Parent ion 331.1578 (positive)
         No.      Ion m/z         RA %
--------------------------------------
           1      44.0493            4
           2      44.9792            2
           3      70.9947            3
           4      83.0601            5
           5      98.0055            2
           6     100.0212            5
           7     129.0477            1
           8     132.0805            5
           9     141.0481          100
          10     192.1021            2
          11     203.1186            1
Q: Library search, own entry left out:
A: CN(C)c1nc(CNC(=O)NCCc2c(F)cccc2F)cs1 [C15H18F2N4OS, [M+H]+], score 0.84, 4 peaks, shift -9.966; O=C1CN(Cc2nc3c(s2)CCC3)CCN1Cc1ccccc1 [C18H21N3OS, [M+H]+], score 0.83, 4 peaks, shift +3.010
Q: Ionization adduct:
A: [M+H]+
Q: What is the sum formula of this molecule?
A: C17H22N4OS
Q: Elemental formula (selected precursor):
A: C17H23N4OS+
Q: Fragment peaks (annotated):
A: 141.0481 C6H9N2S+; 132.0805 C9H10N+; 100.0212 C4H6NS+; 83.0601 C4H7N2+; 44.0493 C2H6N+
Q: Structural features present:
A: amide; tertiary amine; benzene ring; thiazole
Q: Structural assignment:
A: CNC(=O)C1Cc2ccccc2CN1Cc1cnc(N(C)C)s1
Q: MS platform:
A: Orbitrap ID-X
Q: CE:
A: merged NCE 20/30/60
